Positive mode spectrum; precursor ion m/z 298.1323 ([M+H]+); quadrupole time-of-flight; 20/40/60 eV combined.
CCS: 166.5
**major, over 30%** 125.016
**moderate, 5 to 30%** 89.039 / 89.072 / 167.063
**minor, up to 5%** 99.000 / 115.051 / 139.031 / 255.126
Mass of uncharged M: 297.1244. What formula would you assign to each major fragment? 255.126 C13H20ClN2O+; 167.063 C10H12Cl+; 125.016 C7H6Cl+; 89.072 C3H9N2O+; 89.039 C7H5+. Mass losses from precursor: CHNO (isocyanic acid) to 255.126. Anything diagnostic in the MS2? 125.016 = chlorobenzyl. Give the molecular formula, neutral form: C14H20ClN3O2. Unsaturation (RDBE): 6. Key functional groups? amide, urea, benzene ring, aryl chloride. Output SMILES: CC(C)C(c1ccccc1Cl)N(C)C(=O)CNC(N)=O. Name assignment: 2-(carbamoylamino)-N-[1-(2-chlorophenyl)-2-methylpropyl]-N-methylacetamide.
